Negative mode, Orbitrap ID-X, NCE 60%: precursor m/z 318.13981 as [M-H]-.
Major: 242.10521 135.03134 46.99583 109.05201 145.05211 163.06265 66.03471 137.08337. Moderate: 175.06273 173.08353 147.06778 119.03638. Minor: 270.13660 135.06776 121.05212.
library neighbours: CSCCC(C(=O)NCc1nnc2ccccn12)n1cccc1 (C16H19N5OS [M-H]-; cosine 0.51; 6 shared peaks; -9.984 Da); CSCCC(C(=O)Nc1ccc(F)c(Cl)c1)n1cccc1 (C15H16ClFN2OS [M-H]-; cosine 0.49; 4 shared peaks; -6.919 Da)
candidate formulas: C7H23ClFN9S (+0.4 ppm), C15H27ClNO2P (+0.9 ppm), C15H21N5OS (+1.3 ppm), C14H23ClFN3O2 (+2.5 ppm), C13H26N3O2PS (-3.9 ppm); 16 CHNOPSFCl formulas within 5 ppm
formula: C15H21N5OS
fragments: 242.10521 C12H12N5O-, 135.03134 C5H3N4O-, 46.99583 CH3S-
smiles: CSCCC(C(=O)Nc1n[nH]c(C2CCC2)n1)n1cccc1
